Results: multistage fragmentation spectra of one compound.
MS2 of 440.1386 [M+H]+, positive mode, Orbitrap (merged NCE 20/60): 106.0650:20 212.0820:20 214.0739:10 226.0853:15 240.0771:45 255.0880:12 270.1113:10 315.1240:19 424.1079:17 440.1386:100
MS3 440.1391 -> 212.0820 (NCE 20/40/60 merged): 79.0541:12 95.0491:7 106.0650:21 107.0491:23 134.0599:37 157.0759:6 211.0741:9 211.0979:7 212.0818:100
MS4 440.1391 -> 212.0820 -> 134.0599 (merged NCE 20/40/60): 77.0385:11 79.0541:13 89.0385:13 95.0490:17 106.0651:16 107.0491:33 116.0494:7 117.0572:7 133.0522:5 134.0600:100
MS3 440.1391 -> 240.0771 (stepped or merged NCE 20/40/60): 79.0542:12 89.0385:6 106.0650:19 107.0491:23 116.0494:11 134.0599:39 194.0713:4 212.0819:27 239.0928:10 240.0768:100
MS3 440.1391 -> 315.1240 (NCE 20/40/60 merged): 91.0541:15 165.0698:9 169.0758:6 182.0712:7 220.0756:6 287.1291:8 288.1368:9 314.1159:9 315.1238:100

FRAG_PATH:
C21H22N5O4S+ -(C9H12N2O3S)-> C12H10N3O+
C21H22N5O4S+ -(C8H12N2O2S)-> C13H10N3O2+
C21H22N5O4S+ -(C2H7NO3S)-> C19H15N4O+
FORMULA	C21H21N5O4S
SMILES	c1cc(-c2cnc3ccc(NCc4ccc(S(N)(=O)=O)cc4)nn23)cc(OC)c1OC
NAME	IRAK inhibitor 3
